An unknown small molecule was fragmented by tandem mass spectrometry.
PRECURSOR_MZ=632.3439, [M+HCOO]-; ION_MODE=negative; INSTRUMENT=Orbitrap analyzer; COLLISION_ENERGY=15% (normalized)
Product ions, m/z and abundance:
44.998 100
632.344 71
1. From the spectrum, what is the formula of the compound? C33H49NO8
2. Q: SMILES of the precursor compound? CC1=C2C(=O)C3C(CC=C4CC(OC5OC(CO)C(O)C(O)C5O)CCC43C)C2CCC12OC1CC(C)CNC1C2C
3. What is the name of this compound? Pseudojervine
4. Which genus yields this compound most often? Veratrum
